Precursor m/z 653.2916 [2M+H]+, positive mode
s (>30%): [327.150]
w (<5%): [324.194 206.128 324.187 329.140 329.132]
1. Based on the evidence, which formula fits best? C14H22N4O3S
2. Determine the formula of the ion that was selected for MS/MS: C28H45N8O6S2+
3. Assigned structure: CN1C(=O)CCC(CNS(=O)(=O)C2CC2)C1c1cnn(C)c1
4. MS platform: Bruker timsTOF Pro 2
5. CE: 20 eV
6. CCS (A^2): 252.3
